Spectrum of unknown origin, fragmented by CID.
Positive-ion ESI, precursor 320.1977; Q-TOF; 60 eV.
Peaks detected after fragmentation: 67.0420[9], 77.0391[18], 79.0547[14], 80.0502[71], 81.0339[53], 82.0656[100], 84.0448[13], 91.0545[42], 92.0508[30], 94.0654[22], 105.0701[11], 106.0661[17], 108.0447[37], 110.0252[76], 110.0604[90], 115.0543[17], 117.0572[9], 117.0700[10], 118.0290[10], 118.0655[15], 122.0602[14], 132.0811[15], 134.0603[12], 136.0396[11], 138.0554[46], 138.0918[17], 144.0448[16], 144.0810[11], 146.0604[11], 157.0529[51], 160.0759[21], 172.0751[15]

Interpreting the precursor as [M+H]+ gives M = 320.1977 - 1.0073, i.e. 319.1904 Da.
There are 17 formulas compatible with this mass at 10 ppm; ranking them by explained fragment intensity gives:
C17H25N3O3 +2.6 ppm, 88%
C22H25NO -10.0 ppm, 82%
C10H22FN9O2 +7.4 ppm, 75%
C11H26N7O2P +5.8 ppm, 72%
C12H23F2N7O -8.7 ppm, 72%
Alternative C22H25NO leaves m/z 138.0554 unexplained; C17H25N3O3 annotates it as C7H8NO2+.
Top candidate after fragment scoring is C17H25N3O3 at +2.6 ppm with RDBE 7.
Product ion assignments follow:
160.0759 C10H10NO+, loss of C7H16N2O2
138.0554 C7H8NO2+, loss of C10H18N2O
110.0604 C6H8NO+, loss of C11H18N2O2
108.0447 C6H6NO+, loss of C11H20N2O2
94.0654 C6H8N+, loss of C11H18N2O3
92.0508 C6H6N+, loss of C11H20N2O3
82.0656 C5H8N+, loss of C12H18N2O3
81.0339 C5H5O+, loss of C12H21N3O2
80.0502 C5H6N+, loss of C12H20N2O3
Our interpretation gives N1-cyclopropyl-N'1-[2-(dimethylamino)-2-(furan-2-yl)ethyl]cyclobutane-1,1-dicarboxamide (C17H25N3O3): CN(C)C(CNC(=O)C1(C(=O)NC2CC2)CCC1)c1ccco1
